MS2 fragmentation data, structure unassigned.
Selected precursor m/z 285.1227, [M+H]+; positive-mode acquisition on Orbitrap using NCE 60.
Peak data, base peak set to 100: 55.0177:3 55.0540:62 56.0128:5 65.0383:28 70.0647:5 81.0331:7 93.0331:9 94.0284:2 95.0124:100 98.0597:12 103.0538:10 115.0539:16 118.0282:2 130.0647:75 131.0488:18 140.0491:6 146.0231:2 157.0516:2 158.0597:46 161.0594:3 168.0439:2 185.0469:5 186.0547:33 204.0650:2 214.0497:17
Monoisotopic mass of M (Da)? 284.1161
Base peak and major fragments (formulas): 130.0647 C9H8N+; 95.0124 C5H3O2+; 55.0540 C4H7+
Formula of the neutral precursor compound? C16H16N2O3
What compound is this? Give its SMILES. O=C(Nc1cccc(C(=O)N2CCCC2)c1)c1ccco1
